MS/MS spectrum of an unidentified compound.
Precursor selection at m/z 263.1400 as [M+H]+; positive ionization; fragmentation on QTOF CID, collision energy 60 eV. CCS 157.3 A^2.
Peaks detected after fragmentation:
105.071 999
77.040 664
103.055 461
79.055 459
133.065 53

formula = C14H18N2O3
rdbe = 7
smiles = OC1(C(N)=O)CCN(C(=O)c2c(C)cccc2C)C1
